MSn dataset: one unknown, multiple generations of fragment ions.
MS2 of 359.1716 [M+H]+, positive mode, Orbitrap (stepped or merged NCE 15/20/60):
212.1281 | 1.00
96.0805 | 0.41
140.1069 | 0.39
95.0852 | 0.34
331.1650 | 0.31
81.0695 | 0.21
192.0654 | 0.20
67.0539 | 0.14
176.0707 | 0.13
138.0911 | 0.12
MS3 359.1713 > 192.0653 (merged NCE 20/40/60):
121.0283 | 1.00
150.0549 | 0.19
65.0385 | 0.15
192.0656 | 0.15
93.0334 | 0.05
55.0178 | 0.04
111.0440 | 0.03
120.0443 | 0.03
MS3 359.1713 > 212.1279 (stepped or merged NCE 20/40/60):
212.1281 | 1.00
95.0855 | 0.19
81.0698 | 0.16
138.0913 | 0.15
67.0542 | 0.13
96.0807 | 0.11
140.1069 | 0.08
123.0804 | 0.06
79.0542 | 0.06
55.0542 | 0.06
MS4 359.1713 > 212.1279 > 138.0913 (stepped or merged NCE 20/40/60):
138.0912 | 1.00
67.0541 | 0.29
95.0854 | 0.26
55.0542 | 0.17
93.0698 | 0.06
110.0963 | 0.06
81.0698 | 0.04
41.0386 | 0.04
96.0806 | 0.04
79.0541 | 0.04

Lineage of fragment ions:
C18H23N4O4+ -(C7H5N3O)-> C11H18NO3+ -(C3H6O2)-> C8H12NO+
Neutral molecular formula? C18H22N4O4
Identify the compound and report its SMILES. O=C(O)CCC1CCCN(C(=O)CCn2nnc3ccccc3c2=O)C1
